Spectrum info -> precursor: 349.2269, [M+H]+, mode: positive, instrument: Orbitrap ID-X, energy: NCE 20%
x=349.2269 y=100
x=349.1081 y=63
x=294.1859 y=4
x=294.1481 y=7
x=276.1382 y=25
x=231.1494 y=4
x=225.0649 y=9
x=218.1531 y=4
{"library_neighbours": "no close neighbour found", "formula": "C23H28N2O", "neutral_losses": "C4H11N (diethylamine) to 276.1382", "smiles": "c1ccccc1C(=C1CCNCC1)c1ccc(C(=O)N(CC)CC)cc1"}
